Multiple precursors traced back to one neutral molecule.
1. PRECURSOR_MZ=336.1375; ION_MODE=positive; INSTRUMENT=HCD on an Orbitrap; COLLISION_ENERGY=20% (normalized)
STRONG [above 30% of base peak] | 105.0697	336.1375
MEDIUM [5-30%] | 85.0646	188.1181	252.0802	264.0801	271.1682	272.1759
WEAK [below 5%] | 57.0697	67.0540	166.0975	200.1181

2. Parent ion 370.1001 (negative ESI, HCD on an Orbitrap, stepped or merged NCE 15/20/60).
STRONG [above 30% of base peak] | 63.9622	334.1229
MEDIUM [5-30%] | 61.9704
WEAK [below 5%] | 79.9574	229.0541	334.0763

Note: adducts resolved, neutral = 335.1302 from 336.1375 as [M+H]+; 335.1307 from 370.1001 as [M+Cl]-.
Suggest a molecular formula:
C16H21N3O3S
Main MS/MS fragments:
from the [M+H]+ precursor, 264.0801 C12H14N3O2S+, 252.0802 C11H14N3O2S+, 105.0697 C8H9+, 85.0646 C5H9O+, 67.0540 C5H7+
Please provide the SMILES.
Cc1cccc(CS(=O)(=O)Nc2cnn(C3CCOCC3)c2)c1
